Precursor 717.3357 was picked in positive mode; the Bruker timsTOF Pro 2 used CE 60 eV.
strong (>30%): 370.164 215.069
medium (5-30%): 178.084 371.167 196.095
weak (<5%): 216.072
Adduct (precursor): [2M+Na]+. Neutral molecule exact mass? 347.1733. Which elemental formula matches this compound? C19H25NO5. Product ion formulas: 215.069 C11H12NaO3+; 196.095 C8H15NNaO3+; 178.084 C8H13NNaO2+. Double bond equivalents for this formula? 8. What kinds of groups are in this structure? carboxylic acid, amide, benzene ring. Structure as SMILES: O=C(O)CCN(C(=O)CC1OCCc2ccccc21)C1CCOCC1.
